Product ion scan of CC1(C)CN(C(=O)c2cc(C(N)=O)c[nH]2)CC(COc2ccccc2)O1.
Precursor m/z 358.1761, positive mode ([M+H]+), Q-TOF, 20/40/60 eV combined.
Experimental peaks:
MAJOR [over 30%]: m/z 222.149 [C13H20NO2+]; 358.177 [C19H24N3O4+]
MODERATE [5 to 30%]: m/z 77.039 [C6H5+]; 84.081 [C5H10N+]; 94.029 [C5H4NO+]; 105.070 [C8H9+]; 107.050 [C7H7O+]; 120.008 [C6H2NO2+]; 128.107 [C7H14NO+]; 133.065 [C9H9O+]; 137.035 [C6H5N2O2+]; 264.135 [C13H18N3O3+]; 341.152 [C19H21N2O4+]
MINOR [up to 5%]: m/z 79.055 [C6H7+]; 86.097 [C5H12N+]; 110.097 [C7H12N+]; 148.076 [C9H10NO+]; 165.103 [C9H13N2O+]; 340.166 [C19H22N3O3+]
Collision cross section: 185.4
